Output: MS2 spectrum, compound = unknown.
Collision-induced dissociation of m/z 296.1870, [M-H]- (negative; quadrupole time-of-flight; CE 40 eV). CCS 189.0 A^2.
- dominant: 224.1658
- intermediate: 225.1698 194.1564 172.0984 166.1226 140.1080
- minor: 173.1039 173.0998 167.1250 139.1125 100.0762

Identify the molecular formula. C16H27NO4. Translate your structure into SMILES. O=C(O)CCN(C(=O)CC1CCCCC1)C1CCOCC1.
